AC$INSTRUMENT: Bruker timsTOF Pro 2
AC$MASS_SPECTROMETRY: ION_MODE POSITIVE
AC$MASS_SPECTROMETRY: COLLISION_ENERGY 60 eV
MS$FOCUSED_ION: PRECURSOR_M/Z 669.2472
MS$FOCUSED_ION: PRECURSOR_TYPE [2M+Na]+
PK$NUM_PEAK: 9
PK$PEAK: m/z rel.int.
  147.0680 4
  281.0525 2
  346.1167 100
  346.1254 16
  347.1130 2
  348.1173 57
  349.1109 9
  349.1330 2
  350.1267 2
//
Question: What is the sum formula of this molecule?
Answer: C17H22ClNO3
